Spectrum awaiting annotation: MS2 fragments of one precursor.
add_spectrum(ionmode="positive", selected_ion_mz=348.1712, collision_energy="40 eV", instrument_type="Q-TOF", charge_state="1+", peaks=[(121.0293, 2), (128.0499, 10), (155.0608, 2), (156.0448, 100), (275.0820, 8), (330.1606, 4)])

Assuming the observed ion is [M+H]+, M is 348.1712 - 1.0073 = 347.1639 Da.
Got 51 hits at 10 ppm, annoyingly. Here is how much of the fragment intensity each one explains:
C21H21N3O2 +1.6 ppm, 99%
C9H24F2N7O3P -2.0 ppm, 91%
C16H22ClN7 +4.0 ppm, 95%
C16H22ClN7 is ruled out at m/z 330.1606, a fragment that C21H21N3O2 explains as C21H20N3O+.
Assigned: C21H21N3O2; ppm error +1.6; rings + double bonds 13.
Working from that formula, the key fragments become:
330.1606 C21H20N3O+, loss of water (H2O)
275.0820 C17H11N2O2+, loss of diethylamine (C4H11N)
156.0448 C10H6NO+, loss of C11H16N2O
128.0499 C9H6N+, loss of C12H16N2O2
Structural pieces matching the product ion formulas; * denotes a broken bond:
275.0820 *C(=O)c1ccc(NC(=O)c2cccc3cccnc23)cc1
156.0448 *C(=O)c1cccc2cccnc12
128.0499 *c1cccc2cccnc12
Answer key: N-[4-(diethylcarbamoyl)phenyl]quinoline-8-carboxamide (C21H21N3O2); SMILES c1cnc2c(C(=O)Nc3ccc(C(=O)N(CC)CC)cc3)cccc2c1
